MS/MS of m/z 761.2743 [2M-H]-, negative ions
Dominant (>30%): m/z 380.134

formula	C17H18F3N5O2
instrument	Bruker timsTOF Pro 2
collision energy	40 eV
ccs	274.4
